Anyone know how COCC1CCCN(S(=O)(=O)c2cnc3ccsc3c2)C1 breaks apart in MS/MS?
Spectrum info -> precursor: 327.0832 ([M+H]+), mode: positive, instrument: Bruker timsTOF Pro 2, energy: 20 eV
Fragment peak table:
over 30%: m/z 327.0839, 128.1075
5 to 30%: m/z 295.0574, 241.0103, 199.9836
up to 5%: m/z 96.0808, 197.9684, 136.0215
Ion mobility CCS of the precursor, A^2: 174.0
